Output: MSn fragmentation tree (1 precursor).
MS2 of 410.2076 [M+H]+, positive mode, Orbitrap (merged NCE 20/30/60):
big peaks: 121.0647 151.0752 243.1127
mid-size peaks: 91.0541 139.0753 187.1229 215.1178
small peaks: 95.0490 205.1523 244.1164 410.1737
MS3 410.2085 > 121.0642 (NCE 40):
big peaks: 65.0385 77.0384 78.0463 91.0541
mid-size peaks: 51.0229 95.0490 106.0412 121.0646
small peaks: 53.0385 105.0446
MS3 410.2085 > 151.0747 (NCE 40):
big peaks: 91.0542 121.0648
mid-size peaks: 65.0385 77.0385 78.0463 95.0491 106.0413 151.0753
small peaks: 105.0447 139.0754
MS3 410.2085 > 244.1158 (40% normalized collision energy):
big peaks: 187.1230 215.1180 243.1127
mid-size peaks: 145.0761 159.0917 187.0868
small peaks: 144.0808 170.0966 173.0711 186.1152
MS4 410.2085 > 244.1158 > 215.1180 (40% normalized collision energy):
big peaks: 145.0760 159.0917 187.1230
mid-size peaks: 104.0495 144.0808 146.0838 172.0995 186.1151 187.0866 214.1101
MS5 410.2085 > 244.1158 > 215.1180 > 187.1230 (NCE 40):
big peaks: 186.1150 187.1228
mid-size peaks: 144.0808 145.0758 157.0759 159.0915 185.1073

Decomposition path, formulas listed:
C23H28N3O4+ -(C15H19N3O3)-> C8H9O+
C23H28N3O4+ -(C14H17N3O2)-> C9H11O2+
formula	C23H27N3O4
class	Carboxylic acids and derivatives / Amino acids, peptides, and analogues
smiles	COc1ccc(CNC(=O)c2ccc3c(c2)N(C)C(=O)C2CCCCN32)c(OC)c1
name	N-[(2,4-DIMETHOXYPHENYL)METHYL]-5-METHYL-6-OXO-5H,6H,6AH,7H,8H,9H,10H-PYRIDO[1,2-A]QUINOXALINE-3-CARBOXAMIDE
